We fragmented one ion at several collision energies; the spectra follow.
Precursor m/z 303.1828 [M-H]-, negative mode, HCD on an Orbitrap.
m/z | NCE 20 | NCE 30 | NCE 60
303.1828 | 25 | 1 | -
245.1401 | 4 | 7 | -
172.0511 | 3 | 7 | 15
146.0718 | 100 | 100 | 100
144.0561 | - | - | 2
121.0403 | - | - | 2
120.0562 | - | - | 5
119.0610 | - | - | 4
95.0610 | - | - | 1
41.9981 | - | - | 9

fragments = 172.0511 C9H6N3O-; 146.0718 C8H8N3-
formula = C16H24N4O2
smiles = CCCN(CC(C)(C)O)C(=O)Nc1ccn2cc(C)nc2c1
